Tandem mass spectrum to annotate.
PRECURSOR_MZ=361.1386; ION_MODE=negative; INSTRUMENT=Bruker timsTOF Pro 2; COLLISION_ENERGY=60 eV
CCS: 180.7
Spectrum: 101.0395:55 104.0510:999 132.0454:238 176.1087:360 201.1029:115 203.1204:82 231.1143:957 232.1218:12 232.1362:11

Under [M+HCOO]-, neutral M equals 361.1386 - 44.9982 = 316.1404 Da.
formula_candidates=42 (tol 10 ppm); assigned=C15H19F3N2O2; error=+1.7 ppm; rdbe=6
Reading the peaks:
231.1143 C13H15N2O2-, loss of C3H5F3O2
201.1029 C12H13N2O-, loss of C4H7F3O3
132.0454 C8H6NO-, loss of C8H14F3NO3
104.0510 C7H6N-, loss of C9H14F3NO4
101.0395 C8H5-, loss of C8H15F3N2O4
Which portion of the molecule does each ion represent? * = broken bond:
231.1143 *C(=O)NCc1cccc(C(=O)NC(C)CC)c1
104.0510 *NCc1cccc(*)c1
Final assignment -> N-(butan-2-yl)-3-[(3,3,3-trifluoropropanamido)methyl]benzamide, C15H19F3N2O2, CCC(C)NC(=O)c1cccc(CNC(=O)CC(F)(F)F)c1
